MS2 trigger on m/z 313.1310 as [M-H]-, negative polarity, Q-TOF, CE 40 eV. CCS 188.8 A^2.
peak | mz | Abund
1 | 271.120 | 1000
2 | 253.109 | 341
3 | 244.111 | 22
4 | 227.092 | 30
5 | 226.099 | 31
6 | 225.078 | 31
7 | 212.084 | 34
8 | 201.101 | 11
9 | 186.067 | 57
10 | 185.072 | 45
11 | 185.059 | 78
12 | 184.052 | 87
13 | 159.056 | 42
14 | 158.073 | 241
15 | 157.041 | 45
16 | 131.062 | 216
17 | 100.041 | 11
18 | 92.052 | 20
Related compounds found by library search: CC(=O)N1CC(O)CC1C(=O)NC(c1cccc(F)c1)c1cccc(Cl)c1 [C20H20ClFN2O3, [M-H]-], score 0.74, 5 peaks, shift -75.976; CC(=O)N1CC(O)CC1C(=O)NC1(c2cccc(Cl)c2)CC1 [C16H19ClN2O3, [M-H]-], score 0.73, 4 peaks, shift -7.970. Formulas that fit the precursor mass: C16H18N4O3 (+1.2 ppm), C13H19FN4O4 (-2.4 ppm), C16H26O2S2 (+2.7 ppm), C11H18F4N4O2 (+5.4 ppm), C11H24F2N4S2 (-8.8 ppm); 41 CHNOPSFCl formulas within 10 ppm. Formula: C16H18N4O3. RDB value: 10. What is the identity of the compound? (2R,4R)-1-acetyl-4-hydroxy-N-(1-phenyl-1H-pyrazol-4-yl)pyrrolidine-2-carboxamide. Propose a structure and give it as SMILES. CC(=O)N1CC(O)CC1C(=O)Nc1cnn(-c2ccccc2)c1.
